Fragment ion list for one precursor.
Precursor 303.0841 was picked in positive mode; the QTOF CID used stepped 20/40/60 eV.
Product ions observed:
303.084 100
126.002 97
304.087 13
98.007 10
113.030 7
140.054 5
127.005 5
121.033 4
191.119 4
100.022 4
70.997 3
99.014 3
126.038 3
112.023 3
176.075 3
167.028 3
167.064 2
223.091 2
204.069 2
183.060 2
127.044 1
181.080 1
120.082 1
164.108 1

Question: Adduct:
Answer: [M+H]+
Question: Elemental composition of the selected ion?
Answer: C12H19N2O3S2+
Question: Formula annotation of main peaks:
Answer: 140.054 C7H10NS+, 126.002 C5H4NOS+, 121.033 C4H9O2S+, 113.030 C5H7NS+, 98.007 C4H4NS+
Question: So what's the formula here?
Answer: C12H18N2O3S2
Question: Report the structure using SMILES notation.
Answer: Cc1ncsc1C(=O)N(C(C)CS(C)(=O)=O)C1CC1
